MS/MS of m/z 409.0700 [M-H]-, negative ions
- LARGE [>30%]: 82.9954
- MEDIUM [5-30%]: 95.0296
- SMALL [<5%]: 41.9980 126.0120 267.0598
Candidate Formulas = C18H19FN2O4S2 (+0.6 ppm), C19H19ClO8 (+1.1 ppm), C14H20Cl2N4O6 (+3.1 ppm), C12H15N10O3PS (-3.5 ppm); 127 CHNOPSFCl formulas within 5 ppm
Formula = C18H19FN2O4S2
Fragments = 95.0296 C6H4F-; 82.9954 C4H3S-
Smiles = COc1ccc(F)cc1S(=O)(=O)N1CC2CC1CC2NC(=O)c1cccs1
Instrument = Orbitrap ID-X
Collision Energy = NCE 60
